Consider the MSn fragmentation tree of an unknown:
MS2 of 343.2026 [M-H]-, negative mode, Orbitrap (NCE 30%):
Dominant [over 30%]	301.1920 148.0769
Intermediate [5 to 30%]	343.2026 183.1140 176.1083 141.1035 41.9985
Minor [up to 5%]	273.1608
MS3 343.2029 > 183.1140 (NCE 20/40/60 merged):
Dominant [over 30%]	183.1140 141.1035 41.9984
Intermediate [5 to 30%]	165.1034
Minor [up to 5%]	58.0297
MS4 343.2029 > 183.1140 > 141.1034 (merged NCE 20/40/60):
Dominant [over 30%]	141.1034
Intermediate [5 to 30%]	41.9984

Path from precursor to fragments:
C20H27N2O3- -(C11H12O)-> C9H15N2O2- -(C2H2O)-> C7H13N2O-
{"formula": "C20H28N2O3", "smiles": "CCc1cccc2c1OCCC2NC(=O)C1(NC(C)=O)CCCCC1"}
